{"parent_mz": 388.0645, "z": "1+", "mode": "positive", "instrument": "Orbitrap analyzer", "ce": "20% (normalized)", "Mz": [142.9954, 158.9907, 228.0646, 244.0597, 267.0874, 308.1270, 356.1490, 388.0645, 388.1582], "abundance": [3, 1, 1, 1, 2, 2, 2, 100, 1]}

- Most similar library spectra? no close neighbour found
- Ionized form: [M+H]+
- Determine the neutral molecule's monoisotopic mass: 387.0577
- Deduce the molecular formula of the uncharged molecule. C19H14FNO5S
- Structure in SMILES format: O=C(c1cc(=O)c2ccccc2o1)N1CC(S(=O)(=O)c2ccc(F)cc2)C1
